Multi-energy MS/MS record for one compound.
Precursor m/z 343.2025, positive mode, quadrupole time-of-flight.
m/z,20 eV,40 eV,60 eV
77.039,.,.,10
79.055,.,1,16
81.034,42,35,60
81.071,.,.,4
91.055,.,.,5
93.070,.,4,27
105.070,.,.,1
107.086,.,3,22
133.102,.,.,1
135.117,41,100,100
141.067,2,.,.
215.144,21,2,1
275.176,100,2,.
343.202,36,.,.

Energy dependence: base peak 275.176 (C16H23N2O2+) at low CE -> 135.117 (C10H15+) at high CE.
adduct: [M+H]+
fragments: 275.176 C16H23N2O2+; 135.117 C10H15+; 107.086 C8H11+; 93.070 C7H9+; 81.034 C5H5O+; 79.055 C6H7+
formula: C20H26N2O3
smiles: O=C(NC12CC3CC(CC(C3)C1)C2)C1CC(=O)N(Cc2ccco2)C1
